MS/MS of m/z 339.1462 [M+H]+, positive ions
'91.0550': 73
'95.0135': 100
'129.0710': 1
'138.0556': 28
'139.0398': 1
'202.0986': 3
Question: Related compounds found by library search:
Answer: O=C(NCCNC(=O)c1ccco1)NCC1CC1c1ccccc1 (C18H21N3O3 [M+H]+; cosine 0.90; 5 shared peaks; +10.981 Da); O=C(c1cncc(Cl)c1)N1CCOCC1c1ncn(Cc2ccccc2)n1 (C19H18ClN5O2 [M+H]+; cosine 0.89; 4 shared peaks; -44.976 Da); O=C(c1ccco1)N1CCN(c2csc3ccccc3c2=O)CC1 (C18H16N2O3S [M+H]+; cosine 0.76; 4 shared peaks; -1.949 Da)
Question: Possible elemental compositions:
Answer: C18H18N4O3 (+3.1 ppm), C17H22O7 (+7.0 ppm), C15H20ClFN6 (-9.7 ppm); 51 CHNOPSFCl formulas within 10 ppm
Question: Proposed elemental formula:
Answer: C18H18N4O3
Question: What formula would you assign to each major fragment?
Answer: 138.0556 C7H8NO2+, 95.0135 C5H3O2+, 91.0550 C7H7+
Question: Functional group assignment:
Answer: amide, benzene ring, morpholine, furan
Question: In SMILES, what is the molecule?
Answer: O=C(c1ccoc1)N1CCOCC1c1ncn(Cc2ccccc2)n1
Question: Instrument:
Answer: Bruker timsTOF Pro 2
Question: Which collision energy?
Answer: 40 eV
Question: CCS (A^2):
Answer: 182.1
